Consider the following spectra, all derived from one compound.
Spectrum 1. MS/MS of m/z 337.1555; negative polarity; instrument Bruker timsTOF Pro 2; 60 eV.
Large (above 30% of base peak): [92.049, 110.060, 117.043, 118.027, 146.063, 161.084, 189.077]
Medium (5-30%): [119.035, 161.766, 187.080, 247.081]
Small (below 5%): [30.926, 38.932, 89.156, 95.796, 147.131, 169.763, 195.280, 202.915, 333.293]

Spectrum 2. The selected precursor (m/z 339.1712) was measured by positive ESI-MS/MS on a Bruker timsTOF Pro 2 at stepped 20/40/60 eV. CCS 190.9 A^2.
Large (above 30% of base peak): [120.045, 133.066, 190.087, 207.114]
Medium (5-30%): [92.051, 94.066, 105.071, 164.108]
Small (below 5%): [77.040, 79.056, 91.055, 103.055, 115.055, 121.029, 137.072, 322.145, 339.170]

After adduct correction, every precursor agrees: 338.1628 from 337.1555 as [M-H]-, 338.1639 from 339.1712 as [M+H]+.
Molecular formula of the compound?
C20H22N2O3
What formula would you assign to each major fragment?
from the [M+H]+ precursor, 207.114 C11H15N2O2+, 190.087 C11H12NO2+, 133.066 C9H9O+, 120.045 C7H6NO+, 105.071 C8H9+
In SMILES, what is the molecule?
c1cc(C(=O)NC2c3ccccc3CC2O)ccc1NC(=O)C(C)C
